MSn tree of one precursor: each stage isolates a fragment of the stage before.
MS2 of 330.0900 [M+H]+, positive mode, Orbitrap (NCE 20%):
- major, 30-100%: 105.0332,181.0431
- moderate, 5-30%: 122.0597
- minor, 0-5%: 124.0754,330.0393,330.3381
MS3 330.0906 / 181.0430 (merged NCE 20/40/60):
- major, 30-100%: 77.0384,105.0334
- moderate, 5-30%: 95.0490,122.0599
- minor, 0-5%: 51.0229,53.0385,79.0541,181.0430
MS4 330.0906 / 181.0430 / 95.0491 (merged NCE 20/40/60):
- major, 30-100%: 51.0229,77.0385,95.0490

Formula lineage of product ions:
C16H16N3O3S+, minus C8H7NO2 gives C8H9N2OS+, minus C2H2N2S gives C6H7O+
Formula	C16H15N3O3S
Smiles	COc1cccc(NC(=O)NC(=S)NC(=O)c2ccccc2)c1
